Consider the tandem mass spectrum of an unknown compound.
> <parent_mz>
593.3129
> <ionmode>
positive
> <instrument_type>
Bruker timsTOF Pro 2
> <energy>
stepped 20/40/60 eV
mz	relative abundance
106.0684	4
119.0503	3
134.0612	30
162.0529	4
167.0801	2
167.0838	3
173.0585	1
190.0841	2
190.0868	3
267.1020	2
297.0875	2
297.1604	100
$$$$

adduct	[2M+H]+
formula	C18H20N2O2
smiles	O=C(c1cc[nH]c1C1CC1)N1CCC(Oc2ccccc2)C1
